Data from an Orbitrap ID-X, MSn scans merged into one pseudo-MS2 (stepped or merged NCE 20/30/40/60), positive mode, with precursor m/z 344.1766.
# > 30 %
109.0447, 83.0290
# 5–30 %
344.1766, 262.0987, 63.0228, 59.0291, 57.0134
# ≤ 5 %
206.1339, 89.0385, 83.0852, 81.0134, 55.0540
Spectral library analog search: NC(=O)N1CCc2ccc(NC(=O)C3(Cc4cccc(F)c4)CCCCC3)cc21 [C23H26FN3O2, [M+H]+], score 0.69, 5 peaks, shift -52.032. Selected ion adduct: [M+H]+. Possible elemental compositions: C19H22FN3O2 (-0.8 ppm), C13H30ClN3O3S (-0.9 ppm), C14H25F4N3S (-3.5 ppm); 22 CHNOPSFCl formulas within 5 ppm. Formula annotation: C19H22FN3O2. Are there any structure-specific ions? 109.0447 = fluorobenzyl. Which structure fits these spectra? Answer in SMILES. Cn1nc(C(=O)N(Cc2ccccc2F)C2CCCCC2)ccc1=O.
